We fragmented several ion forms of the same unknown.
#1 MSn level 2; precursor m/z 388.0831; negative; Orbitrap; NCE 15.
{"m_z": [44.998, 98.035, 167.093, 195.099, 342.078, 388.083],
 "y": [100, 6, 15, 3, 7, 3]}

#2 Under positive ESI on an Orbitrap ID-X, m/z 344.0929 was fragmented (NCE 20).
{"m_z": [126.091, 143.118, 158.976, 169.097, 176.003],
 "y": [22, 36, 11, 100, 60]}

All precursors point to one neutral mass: 343.0849 from 388.0831 as [M+HCOO]-; 343.0856 from 344.0929 as [M+H]+.
1. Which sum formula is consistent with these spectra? C15H19Cl2N3O2
2. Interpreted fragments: from the [M+HCOO]- precursor, 342.078 C15H18Cl2N3O2-
3. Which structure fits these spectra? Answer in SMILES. CC(CN1CCCC1=O)NC(=O)NCc1cccc(Cl)c1Cl
